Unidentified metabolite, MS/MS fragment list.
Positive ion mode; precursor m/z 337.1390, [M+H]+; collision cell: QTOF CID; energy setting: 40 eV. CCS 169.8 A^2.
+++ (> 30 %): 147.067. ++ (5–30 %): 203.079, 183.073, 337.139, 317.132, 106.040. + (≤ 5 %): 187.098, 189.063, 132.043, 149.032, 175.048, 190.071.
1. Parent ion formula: C15H16F3N6+
2. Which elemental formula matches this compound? C15H15F3N6
3. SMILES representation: CN(CC1CCc2nc(C(F)(F)F)cn2C1)c1nccnc1C#N
4. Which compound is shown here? 3-[methyl({[2-(trifluoromethyl)-5H,6H,7H,8H-imidazo[1,2-a]pyridin-6-yl]methyl})amino]pyrazine-2-carbonitrile
